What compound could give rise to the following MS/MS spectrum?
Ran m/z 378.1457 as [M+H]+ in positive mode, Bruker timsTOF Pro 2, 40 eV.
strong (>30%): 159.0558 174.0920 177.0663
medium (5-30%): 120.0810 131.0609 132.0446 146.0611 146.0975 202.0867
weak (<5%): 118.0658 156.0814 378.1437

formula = C21H19N3O4
smiles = Cc1ccc(N2CC(C(=O)OCc3cc(=O)n4ccccc4n3)CC2=O)cc1
name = {4-oxo-4H-pyrido[1,2-a]pyrimidin-2-yl}methyl 1-(4-methylphenyl)-5-oxopyrrolidine-3-carboxylate
